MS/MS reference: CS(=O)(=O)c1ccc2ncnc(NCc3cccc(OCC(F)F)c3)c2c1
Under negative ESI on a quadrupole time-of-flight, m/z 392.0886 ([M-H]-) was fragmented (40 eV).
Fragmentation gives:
194.015(16%) 221.072(10%) 248.083(65%) [C15H10N3O-] 312.045(100%) [C15H10N3O3S-] 313.098(12%) 313.118(9%) 327.068(14%) [C16H13N3O3S-] 392.086(22%) [C18H16F2N3O3S-]
CCS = 195.6
